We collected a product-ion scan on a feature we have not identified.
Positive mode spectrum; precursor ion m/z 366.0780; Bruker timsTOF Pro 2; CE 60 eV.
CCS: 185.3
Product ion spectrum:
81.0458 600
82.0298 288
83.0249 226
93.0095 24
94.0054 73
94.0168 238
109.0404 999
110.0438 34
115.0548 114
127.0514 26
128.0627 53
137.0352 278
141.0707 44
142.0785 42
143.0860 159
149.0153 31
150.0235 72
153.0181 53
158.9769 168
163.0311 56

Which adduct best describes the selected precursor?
[M+H]+
Empirical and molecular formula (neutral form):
C17H17Cl2N3O2
Which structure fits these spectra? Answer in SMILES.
COc1ccc(C(=O)N2CCC(c3c(Cl)cccc3Cl)CC2)nn1
